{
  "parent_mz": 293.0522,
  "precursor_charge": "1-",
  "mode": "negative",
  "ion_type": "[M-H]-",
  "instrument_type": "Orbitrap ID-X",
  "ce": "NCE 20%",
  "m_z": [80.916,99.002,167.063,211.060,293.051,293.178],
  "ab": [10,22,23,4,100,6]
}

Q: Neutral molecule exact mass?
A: 294.0594
Q: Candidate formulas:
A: C14H15ClN2OS (+0.4 ppm), C7H14F4N4S2 (-0.4 ppm), C11H10N4O6 (-1.9 ppm), C12H14N4OS2 (-4.9 ppm); 29 CHNOPSFCl formulas within 5 ppm
Q: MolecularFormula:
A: C14H15ClN2OS
Q: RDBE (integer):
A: 8
Q: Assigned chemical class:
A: Phenylacetamides
Q: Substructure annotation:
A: amide; benzene ring; thiazole; aryl chloride
Q: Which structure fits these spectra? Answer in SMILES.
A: C(C(=O)Nc1nccs1)(c1ccc(Cl)cc1)C(C)C
Q: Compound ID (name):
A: 4-CMTB
